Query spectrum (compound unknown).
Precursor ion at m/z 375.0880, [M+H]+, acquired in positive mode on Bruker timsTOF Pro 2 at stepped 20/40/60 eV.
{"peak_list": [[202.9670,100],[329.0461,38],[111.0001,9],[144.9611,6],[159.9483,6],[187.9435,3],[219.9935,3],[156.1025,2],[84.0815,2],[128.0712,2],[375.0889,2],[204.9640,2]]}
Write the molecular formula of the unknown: C16H20Cl2N2O4. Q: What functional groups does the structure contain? amide, methoxy, carbamate, benzene ring, piperidine, aryl chloride. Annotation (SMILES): C1(NC(=O)c2cc(Cl)c(OC)c(Cl)c2)CCN(C(=O)OCC)CC1.
